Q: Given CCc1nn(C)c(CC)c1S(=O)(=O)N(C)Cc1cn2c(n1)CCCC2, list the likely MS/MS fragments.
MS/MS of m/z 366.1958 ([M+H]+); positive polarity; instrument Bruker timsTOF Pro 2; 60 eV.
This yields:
mzs = [94.053, 107.061, 108.081, 118.065, 120.068, 135.092]
intensities = [5, 6, 4, 4, 7, 100]
annotation = ["C5H6N2+", "C6H7N2+", "C7H10N+", "C8H8N+", "C7H8N2+", "C8H11N2+"]
